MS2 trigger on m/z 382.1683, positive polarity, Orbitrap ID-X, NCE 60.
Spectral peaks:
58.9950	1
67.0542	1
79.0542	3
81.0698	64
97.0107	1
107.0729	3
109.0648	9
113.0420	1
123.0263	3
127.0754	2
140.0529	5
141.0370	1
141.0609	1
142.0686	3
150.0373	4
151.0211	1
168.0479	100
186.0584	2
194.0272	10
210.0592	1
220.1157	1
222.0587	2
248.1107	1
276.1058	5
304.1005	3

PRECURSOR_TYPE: [M+H]+
What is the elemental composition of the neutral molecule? C19H27NO5S
Assigned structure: CCc1c(C)sc(NC(=O)C2CCCCC2C(=O)O)c1C(=O)OC(C)C
